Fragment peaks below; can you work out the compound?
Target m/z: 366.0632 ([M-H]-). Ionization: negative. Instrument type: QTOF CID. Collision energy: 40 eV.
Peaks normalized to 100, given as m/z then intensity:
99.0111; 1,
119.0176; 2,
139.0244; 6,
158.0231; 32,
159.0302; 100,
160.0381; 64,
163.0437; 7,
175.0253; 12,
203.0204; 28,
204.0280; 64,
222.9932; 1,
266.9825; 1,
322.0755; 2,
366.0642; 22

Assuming [M-H]-, what neutral mass results? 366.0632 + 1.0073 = 367.0705 Da.
formula_candidates=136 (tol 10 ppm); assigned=C14H16F3NO5S; error=+0.9 ppm; rdbe=6
What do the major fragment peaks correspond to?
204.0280 C8H5F3NO2-, loss of C6H10O3S
163.0437 C6H11O3S-, loss of C8H4F3NO2
160.0381 C7H5F3N-, loss of C7H10O5S
158.0231 C7H3F3N-, loss of C7H12O5S
Conclusion: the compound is O=C(O)c1cc(NS(=O)(=O)CCC2CCCO2)cc(C(F)(F)F)c1, formula C14H16F3NO5S.
